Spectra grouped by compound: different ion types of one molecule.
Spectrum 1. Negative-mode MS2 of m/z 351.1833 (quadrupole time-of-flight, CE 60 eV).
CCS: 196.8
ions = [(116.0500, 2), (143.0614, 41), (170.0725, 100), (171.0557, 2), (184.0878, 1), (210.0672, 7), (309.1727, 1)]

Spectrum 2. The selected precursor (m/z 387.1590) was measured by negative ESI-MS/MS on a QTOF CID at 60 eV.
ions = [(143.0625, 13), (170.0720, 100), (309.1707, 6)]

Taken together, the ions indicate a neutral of 352.1906 from 351.1833 as [M-H]-; 352.1896 from 387.1590 as [M+Cl]-.
Assigned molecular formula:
C20H24N4O2
Can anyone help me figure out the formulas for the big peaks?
from the [M+Cl]- precursor, 309.1707 C18H21N4O-; 170.0720 C10H8N3-
Annotation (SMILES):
C(CC(=O)Nc1cnc(-c2ccccc2)nc1)C1CCN(C(C)=O)CC1
